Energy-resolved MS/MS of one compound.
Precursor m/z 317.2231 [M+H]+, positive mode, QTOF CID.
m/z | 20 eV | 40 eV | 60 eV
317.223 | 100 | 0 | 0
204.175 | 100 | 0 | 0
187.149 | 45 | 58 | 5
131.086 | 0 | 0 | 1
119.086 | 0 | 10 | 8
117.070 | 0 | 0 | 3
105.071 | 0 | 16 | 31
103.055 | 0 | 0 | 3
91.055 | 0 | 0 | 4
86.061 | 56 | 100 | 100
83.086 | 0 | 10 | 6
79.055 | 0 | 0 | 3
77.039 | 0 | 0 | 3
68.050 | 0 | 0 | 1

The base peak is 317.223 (C19H29N2O2+) when the collision energy is low and 86.061 (C4H8NO+) when it is high.
FRAGMENTS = 204.175 C14H22N+, 187.149 C14H19+, 119.086 C9H11+, 105.071 C8H9+, 86.061 C4H8NO+
FORMULA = C19H28N2O2
SMILES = O=C(NCCc1ccc(C2CCCCC2)cc1)C1COCCN1
